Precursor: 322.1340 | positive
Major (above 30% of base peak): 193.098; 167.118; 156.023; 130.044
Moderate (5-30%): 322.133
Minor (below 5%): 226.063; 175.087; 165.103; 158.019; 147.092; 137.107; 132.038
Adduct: [M+H]+
Neutral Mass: 321.1259
Formula: C14H19N5O2S
Fragments: 193.098 C10H13N2O2+; 167.118 C9H15N2O+; 165.103 C9H13N2O+; 156.023 C5H6N3OS+; 130.044 C4H8N3S+
Name: (2S,3S)-N-(5-ethyl-1,3,4-thiadiazol-2-yl)-2-(1-ethyl-1H-pyrazol-4-yl)oxolane-3-carboxamide
Smiles: CCc1nnc(NC(=O)C2CCOC2c2cnn(CC)c2)s1
Instrument: Bruker timsTOF Pro 2
Collision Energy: 20 eV
Ccs: 172.9
